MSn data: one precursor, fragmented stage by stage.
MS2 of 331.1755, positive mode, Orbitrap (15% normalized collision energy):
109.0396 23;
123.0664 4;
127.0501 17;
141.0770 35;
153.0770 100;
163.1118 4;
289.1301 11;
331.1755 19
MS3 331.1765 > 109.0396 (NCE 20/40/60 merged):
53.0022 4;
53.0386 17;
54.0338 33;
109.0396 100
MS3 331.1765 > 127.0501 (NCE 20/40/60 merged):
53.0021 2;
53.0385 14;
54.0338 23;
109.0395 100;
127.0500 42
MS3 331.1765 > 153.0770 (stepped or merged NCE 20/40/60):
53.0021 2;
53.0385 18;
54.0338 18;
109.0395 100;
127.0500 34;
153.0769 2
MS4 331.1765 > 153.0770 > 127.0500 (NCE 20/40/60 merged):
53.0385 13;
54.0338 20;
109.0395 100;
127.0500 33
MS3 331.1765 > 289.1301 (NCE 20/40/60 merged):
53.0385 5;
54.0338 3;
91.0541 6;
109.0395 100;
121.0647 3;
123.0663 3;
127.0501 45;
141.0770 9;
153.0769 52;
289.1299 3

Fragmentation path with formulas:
C17H23N4O3+ -(C12H18N2O2)-> C5H5N2O+
C17H23N4O3+ -(C11H14O2)-> C6H9N4O+
C17H23N4O3+ -(C3H6)-> C14H17N4O3+
The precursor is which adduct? [M+H]+. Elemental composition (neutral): C17H22N4O3. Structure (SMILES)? Cc1ccc(C(C)C)c(OCC(=O)NNC(=O)c2cc(C)[nH]n2)c1.
